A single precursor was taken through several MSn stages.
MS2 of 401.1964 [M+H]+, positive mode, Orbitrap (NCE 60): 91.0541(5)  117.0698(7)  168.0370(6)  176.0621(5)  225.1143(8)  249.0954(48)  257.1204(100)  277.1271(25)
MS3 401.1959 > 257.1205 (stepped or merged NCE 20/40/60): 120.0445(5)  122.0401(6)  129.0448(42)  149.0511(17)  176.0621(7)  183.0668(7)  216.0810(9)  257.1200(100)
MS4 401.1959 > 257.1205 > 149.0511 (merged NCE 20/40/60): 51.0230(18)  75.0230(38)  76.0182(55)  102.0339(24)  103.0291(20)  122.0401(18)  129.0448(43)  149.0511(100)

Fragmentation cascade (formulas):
C22H24F3N4+ -(C8H10F2)-> C14H14FN4+
{"formula": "C22H23F3N4", "smiles": "FC(F)(F)c1c(N2CCC(c3ccccc3)CC2)ccn2c(CC3CC3)nnc12"}
